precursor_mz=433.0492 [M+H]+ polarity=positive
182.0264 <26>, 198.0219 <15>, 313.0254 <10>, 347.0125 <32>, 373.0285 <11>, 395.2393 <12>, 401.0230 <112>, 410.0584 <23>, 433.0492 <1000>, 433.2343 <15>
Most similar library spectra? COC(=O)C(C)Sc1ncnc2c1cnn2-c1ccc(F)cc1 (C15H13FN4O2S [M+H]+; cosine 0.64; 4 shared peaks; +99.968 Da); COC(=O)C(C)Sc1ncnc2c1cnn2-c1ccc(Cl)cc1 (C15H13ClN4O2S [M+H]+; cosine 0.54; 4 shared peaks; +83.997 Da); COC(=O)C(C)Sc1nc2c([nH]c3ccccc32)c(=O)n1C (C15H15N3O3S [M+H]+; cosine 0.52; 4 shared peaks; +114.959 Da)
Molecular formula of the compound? C17H15F3N2O4S2
Which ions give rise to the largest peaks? 401.0230 C16H12F3N2O3S2+
What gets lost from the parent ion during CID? CH4O (methanol) to 401.0230
SMILES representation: n1c2c(c(=O)n(-c3ccc(OC(F)(F)F)cc3)c1SC(C)C(=O)OC)SCC2
Instrument: Orbitrap ID-X
Collision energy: 20% (normalized)
